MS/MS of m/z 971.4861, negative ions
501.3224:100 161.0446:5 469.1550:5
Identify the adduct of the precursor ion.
[M-H]-
Composition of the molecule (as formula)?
C48H76O20
Write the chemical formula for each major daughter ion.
501.3224 C30H45O6-, 469.1550 C18H29O14-
Class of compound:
Lipids and lipid-like molecules > Steroids and steroid derivatives
Natural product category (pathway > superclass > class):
Terpenoids; Triterpenoids; Lupane triterpenoids
Canonical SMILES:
C=C(C)C1CCC2(C(=O)OC3OC(COC4OC(CO)C(OC5OC(C)C(O)C(O)C5O)C(O)C4O)C(O)C(O)C3O)CCC3(C)C(CC(O)C4C5(C)C(CC(=O)O)OC(C)(C)C5CCC43C)C12
Give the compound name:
Isochiisanoside
Instrument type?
Orbitrap ID-X
Collision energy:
NCE 20
